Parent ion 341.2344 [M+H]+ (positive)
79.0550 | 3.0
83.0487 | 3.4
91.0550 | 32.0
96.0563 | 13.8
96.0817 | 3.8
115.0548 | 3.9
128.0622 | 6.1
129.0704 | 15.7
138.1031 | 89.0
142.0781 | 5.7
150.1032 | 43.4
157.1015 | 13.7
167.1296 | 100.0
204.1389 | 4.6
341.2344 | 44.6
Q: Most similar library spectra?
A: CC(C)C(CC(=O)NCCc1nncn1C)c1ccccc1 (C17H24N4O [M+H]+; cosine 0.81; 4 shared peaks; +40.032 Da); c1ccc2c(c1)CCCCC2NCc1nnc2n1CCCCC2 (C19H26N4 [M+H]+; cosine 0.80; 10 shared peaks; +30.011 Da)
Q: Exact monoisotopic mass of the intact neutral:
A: 340.2263
Q: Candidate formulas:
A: C20H28N4O (+2.4 ppm), C18H33N2O2P (-2.5 ppm), C13H33N4O4P (+9.4 ppm); 20 CHNOPSFCl formulas within 10 ppm
Q: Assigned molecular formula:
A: C20H28N4O
Q: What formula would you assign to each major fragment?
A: 167.1296 C8H15N4+, 157.1015 C12H13+, 150.1032 C8H12N3+, 138.1031 C7H12N3+, 129.0704 C10H9+, 128.0622 C10H8+, 96.0563 C4H6N3+, 91.0550 C7H7+
Q: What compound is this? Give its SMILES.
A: OCC1(C(NCc2nnc3n2CCCCC3)c2ccccc2)CCC1
Q: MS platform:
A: Bruker timsTOF Pro 2
Q: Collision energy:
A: 20/40/60 eV combined
Q: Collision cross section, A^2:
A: 185.4
